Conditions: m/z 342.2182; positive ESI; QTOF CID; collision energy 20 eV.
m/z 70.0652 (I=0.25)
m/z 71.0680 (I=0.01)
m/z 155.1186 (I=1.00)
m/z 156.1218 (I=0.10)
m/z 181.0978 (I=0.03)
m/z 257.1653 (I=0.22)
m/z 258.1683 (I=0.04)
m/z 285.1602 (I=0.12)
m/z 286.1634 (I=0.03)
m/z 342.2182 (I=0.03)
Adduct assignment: [M+H]+. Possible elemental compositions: C11H29FN7O2P (+1.4 ppm), C20H27N3O2 (+1.7 ppm), C15H25F2N7 (-8.9 ppm); 28 CHNOPSFCl formulas within 10 ppm. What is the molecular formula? C20H27N3O2. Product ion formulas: 285.1602 C17H21N2O2+; 257.1653 C16H21N2O+; 155.1186 C8H15N2O+; 70.0652 C4H8N+. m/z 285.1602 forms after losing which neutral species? C3H7N. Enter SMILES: O=C(NCCC1Cc2ccccc2C1)N1CCCC1C(=O)NC1CC1. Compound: N2-cyclopropyl-N1-[2-(2,3-dihydro-1H-inden-2-yl)ethyl]pyrrolidine-1,2-dicarboxamide.
